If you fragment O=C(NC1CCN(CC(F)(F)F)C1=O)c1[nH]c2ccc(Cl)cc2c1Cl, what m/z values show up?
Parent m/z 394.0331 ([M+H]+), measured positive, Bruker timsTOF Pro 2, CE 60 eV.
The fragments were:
productMz = [92.0307, 96.0444, 110.0221, 112.0364, 138.0534, 146.0423, 156.9613, 183.9722, 211.9670]
intensity = [3, 2, 6, 4, 4, 4, 77, 100, 50]
Ion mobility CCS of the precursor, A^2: 184.5
